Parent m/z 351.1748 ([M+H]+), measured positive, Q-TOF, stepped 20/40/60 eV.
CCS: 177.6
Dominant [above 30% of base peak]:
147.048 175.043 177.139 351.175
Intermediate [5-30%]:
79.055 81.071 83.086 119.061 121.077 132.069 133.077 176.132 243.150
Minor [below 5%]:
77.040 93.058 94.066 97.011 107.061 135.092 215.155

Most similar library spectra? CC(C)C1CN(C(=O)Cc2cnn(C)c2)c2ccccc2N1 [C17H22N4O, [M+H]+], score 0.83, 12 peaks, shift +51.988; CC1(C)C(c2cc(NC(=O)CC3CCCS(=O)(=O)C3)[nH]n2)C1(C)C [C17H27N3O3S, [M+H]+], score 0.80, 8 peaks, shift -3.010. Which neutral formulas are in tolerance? C18H26N2O3S (+3.2 ppm), C17H28ClFO4 (+4.3 ppm), C13H24F2N6OS (-7.2 ppm); 50 CHNOPSFCl formulas within 10 ppm. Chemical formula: C18H26N2O3S. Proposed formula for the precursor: C18H27N2O3S+. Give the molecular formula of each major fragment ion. 177.139 C11H17N2+, 175.043 C7H11O3S+, 147.048 C6H11O2S+. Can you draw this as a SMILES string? CC(C)C1CN(C(=O)CC2CCCS(=O)(=O)C2)c2ccccc2N1. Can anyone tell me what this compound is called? 3-{2-oxo-2-[3-(propan-2-yl)-1,2,3,4-tetrahydroquinoxalin-1-yl]ethyl}-1lambda6-thiane-1,1-dione.
